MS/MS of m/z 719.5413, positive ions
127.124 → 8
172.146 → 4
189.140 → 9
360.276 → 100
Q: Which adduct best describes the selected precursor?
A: [2M+H]+
Q: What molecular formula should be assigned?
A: C20H33N5O
Q: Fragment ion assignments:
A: 360.276 C20H34N5O+; 189.140 C12H17N2+; 172.146 C8H18N3O+; 127.124 C7H15N2+
Q: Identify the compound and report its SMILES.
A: CC(C(=O)NC1CCCc2cn(C3CCCC3)nc21)N1CCN(C)CC1
Q: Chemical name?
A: N-(2-cyclopentyl-4,5,6,7-tetrahydro-2H-indazol-7-yl)-2-(4-methylpiperazin-1-yl)propanamide
Q: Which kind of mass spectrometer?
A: Bruker timsTOF Pro 2
Q: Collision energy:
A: 40 eV
Q: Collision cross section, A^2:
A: 272.5
